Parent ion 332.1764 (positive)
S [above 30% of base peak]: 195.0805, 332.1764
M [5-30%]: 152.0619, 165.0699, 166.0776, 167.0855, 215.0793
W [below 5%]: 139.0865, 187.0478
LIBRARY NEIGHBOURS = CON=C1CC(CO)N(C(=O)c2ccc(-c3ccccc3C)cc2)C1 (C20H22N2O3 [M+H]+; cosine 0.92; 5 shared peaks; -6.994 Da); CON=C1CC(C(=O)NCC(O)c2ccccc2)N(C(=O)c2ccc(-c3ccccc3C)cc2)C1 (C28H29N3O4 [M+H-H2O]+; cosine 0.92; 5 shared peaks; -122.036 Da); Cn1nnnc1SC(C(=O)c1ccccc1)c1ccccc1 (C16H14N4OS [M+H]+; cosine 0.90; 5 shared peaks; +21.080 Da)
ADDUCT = [M+H]+
CANDIDATE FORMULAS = C18H22FN3O2 (-1.5 ppm), C21H21N3O (+2.0 ppm), C11H19F2N9O (+3.2 ppm); 18 CHNOPSFCl formulas within 5 ppm
FORMULA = C21H21N3O
SMILES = C(=O)(Nc1c2c(nn1C)CCC2)c1ccc(Cc2ccccc2)cc1
INSTRUMENT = Orbitrap ID-X
COLLISION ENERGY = merged NCE 20/45/60
